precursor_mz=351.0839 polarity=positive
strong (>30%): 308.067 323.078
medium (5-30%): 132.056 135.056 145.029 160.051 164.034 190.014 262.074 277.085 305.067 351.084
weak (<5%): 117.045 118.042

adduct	[M+H]+
neutral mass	350.0764
candidate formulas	C16H10N6O4 (+0.8 ppm), C15H23ClO3S2 (-3.1 ppm), C13H14N6O4S (-8.9 ppm), C27H10O (+9.9 ppm); 126 CHNOPSFCl formulas within 10 ppm
formula	C16H10N6O4
fragments	190.014 C9H4NO4+, 164.034 C8H6NO3+, 145.029 C9H5O2+
smiles	O=C(Nc1cccc(-c2nnn[nH]2)c1)c1cc2cc([N+](=O)[O-])ccc2o1
name	5-nitro-N-[3-(1H-1,2,3,4-tetrazol-5-yl)phenyl]-1-benzofuran-2-carboxamide
instrument	Bruker timsTOF Pro 2
collision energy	20 eV
ccs	192.9
